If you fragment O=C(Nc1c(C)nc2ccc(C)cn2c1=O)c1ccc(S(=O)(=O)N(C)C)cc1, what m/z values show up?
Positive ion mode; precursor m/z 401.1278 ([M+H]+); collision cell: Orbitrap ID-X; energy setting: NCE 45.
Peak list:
productMz: [110.0600, 145.0759, 147.0916, 148.0756, 212.0376, 249.1260, 275.1056, 293.1168, 307.0955, 357.1378, 383.1171, 401.1276]
abundance: [7, 26, 100, 52, 45, 14, 62, 4, 14, 10, 92, 5]
ion: [null, "C9H9N2+", "C9H11N2+", null, "C9H10NO3S+", null, null, null, null, "C18H21N4O2S+", "C19H19N4O3S+", "C19H21N4O4S+"]
